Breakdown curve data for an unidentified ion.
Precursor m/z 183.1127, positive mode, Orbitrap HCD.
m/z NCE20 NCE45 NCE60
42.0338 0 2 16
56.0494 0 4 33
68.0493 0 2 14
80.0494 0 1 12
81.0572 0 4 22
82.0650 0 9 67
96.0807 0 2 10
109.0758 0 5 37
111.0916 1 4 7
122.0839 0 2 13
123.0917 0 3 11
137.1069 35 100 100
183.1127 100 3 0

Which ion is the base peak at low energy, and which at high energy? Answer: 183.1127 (C9H15N2O2+) and 137.1069 (C8H13N2+), respectively.
- Determine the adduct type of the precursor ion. [M+H]+
- Interpreted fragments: 137.1069 C8H13N2+; 123.0917 C7H11N2+; 122.0839 C7H10N2+; 109.0758 C6H9N2+; 80.0494 C5H6N+
- Determine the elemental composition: C9H14N2O2
- Top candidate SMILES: C(=O)(O)C(C)c1c(C)nn(C)c1C
